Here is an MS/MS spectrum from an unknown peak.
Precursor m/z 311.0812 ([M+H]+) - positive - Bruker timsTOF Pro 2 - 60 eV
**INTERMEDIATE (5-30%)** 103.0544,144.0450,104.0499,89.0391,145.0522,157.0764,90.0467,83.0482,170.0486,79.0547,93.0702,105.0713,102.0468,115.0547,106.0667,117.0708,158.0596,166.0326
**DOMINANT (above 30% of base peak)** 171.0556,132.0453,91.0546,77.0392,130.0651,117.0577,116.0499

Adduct [M+H]+ -> M = 311.0812 - 1.0073 = 310.0739 Da
Accurate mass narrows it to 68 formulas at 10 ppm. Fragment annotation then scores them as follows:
C10H8F2N8O2 +0.3 ppm, 100%
C12H14N4O4S +1.1 ppm, 100%
C13H10N8S -3.2 ppm, 100%
C14H16Cl2N4 -4.1 ppm, 100%
Explained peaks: C12H14N4O4S ties C13H10N8S. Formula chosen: C12H14N4O4S (+1.1 ppm, RDBE 8).
The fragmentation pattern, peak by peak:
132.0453 C8H6NO+, loss of C4H9N3O3S
130.0651 C9H8N+, loss of C3H7N3O4S
117.0577 C8H7N+, loss of C4H8N3O4S
91.0546 C7H7+, loss of C5H8N4O4S; benzyl/tropylium
77.0392 C6H5+, loss of C6H10N4O4S; phenyl
The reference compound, CCc1ccc(NS(=O)(=O)c2cnnn2C)c(C(=O)O)c1, has the formula C12H14N4O4S.
